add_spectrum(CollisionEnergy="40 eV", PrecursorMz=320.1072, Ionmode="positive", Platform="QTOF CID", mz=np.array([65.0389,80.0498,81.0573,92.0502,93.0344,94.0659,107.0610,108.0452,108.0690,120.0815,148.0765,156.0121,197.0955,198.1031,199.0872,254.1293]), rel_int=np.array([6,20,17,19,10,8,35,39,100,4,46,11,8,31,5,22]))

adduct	[M+H]+
neutral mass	319.0991
formula	C15H17N3O3S
fragments	148.0765 C9H10NO+; 108.0690 C6H8N2+; 107.0610 C6H7N2+
name	N-{4-[(5-methylpyridin-2-yl)sulfamoyl]phenyl}propanamide
smiles	O=C(CC)Nc1ccc(S(=O)(=O)Nc2ccc(C)cn2)cc1
